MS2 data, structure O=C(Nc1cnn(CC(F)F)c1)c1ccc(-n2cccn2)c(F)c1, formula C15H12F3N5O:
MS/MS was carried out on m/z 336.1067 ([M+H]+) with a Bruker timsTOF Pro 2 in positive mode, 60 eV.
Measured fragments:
92.0309:10 94.0220:4 107.0295:29 108.0275:18 114.0341:15 115.0417:7 116.0493:4 121.0321:3 122.0170:4 133.0456:22 134.0407:100 141.0456:27 160.0438:11 161.0515:64 173.0516:4 189.0466:31
Ion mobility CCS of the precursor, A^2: 180.8
